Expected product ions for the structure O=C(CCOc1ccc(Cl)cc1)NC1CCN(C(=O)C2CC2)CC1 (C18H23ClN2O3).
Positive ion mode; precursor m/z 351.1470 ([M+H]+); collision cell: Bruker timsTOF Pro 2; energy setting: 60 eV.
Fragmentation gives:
mass <- c(84.082, 111.000, 141.011, 113.016, 183.021, 77.039, 139.006, 82.065, 69.034, 110.061, 75.023, 67.054, 98.061)
relInt <- c(100, 54, 45, 36, 10, 7, 6, 5, 4, 3, 2, 2, 2)
